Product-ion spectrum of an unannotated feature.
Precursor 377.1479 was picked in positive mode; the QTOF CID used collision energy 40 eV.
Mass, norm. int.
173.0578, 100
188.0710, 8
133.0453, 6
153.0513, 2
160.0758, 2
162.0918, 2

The [M+H]+ assignment implies a neutral mass of 377.1479 - 1.0073 = 376.1406 Da.
There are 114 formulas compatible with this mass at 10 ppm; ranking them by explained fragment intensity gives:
C13H19F3N8S +0.2 ppm, 100%
C15H17FN8O3 -0.4 ppm, 100%
C20H19F3N2O2 +2.0 ppm, 100%
C18H16N8O2 +2.7 ppm, 100%
Spectrum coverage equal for C20H19F3N2O2 and C18H16N8O2. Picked C20H19F3N2O2, +2.0 ppm, RDBE 11.
Assigned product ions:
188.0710 C11H10NO2+, loss of C9H10F3N
173.0578 C9H8F3+, loss of C11H12N2O2
133.0453 C9H6F+, loss of C11H14F2N2O2
Substructure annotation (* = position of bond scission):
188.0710 *C(=O)c1ccc2c(c1)NC(=O)C2(C)C
173.0578 *Cc1ccc(C(F)(F)F)cc1C
This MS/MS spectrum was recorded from Cc1cc(C(F)(F)F)ccc1CNC(=O)c1ccc2c(c1)NC(=O)C2(C)C, which has the formula C20H19F3N2O2.
